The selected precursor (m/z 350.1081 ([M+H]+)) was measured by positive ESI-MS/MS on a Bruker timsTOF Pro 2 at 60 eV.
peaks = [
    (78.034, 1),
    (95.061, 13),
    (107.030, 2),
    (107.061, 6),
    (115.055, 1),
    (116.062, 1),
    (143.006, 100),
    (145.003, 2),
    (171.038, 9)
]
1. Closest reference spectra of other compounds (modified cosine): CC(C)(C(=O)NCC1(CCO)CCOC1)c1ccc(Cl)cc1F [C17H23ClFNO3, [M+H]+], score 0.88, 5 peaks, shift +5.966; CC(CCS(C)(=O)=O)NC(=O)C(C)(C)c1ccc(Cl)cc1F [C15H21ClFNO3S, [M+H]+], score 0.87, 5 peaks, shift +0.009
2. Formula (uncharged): C17H17ClFN3O2
3. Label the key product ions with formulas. 171.038 C9H9ClF+, 95.061 C5H7N2+
4. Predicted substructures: amide, benzene ring, pyridine, aryl fluoride, aryl chloride
5. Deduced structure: CC(C)(C(=O)NCC(=O)Nc1cccnc1)c1ccc(Cl)cc1F
